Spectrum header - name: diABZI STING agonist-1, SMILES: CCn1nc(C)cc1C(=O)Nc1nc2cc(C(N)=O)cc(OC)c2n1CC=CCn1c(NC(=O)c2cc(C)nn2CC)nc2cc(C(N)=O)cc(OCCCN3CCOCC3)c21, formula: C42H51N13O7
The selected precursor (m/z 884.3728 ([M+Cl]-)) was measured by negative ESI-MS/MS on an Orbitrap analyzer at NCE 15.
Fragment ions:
- abundant: 848.395 [C42H50N13O7-]
- less abundant: 341.135, 454.218
